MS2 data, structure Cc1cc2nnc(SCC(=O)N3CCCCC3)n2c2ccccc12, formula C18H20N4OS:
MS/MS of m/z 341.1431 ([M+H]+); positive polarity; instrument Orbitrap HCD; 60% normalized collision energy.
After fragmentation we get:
m/z	Abund
84.081	14
98.096	6
130.068	7
142.065	14
157.076	3
160.076	100
184.087	9
186.037	4
201.048	3
214.044	87
228.059	23
256.054	14
